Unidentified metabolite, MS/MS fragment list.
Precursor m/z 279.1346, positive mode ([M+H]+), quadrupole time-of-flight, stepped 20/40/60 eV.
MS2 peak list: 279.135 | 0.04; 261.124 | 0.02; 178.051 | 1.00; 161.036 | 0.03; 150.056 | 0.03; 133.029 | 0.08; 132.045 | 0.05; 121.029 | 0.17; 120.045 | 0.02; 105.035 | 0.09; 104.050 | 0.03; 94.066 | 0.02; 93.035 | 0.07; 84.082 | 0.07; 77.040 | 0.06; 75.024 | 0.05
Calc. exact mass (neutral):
278.1267
Formula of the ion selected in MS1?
C14H19N2O4+
List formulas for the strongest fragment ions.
178.051 C9H8NO3+; 121.029 C7H5O2+; 105.035 C7H5O+
m/z 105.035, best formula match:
C7H5O+
Name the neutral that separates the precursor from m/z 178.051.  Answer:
C5H11NO
Notable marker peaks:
105.035 = benzoyl, 77.040 = phenyl
Formula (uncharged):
C14H18N2O4
From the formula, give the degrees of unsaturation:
7
Annotated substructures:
amide, alcohol, benzene ring
Output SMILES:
CN(C(=O)c1cccc(OCC(N)=O)c1)C1(CO)CC1
Annotated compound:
3-(carbamoylmethoxy)-N-[1-(hydroxymethyl)cyclopropyl]-N-methylbenzamide
